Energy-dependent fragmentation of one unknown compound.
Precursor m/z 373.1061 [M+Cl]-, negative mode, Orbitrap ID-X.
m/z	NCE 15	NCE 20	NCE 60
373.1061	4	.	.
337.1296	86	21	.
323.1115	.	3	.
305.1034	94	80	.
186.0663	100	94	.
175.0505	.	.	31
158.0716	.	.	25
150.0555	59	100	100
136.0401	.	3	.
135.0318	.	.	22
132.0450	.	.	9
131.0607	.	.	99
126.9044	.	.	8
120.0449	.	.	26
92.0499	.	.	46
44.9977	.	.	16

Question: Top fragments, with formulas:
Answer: 337.1296 C18H17N4O3-, 305.1034 C17H13N4O2-, 175.0505 C9H7N2O2-, 158.0716 C9H8N3-, 150.0555 C8H8NO2-, 131.0607 C8H7N2-, 120.0449 C7H6NO-, 92.0499 C6H6N-
Question: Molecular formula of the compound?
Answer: C18H18N4O3
Question: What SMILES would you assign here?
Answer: COC(=O)c1ccccc1NC(=O)CNCn1cnc2ccccc21
Question: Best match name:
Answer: methyl 2-({[(1H-benzimidazol-1-ylmethyl)amino]acetyl}amino)benzoate
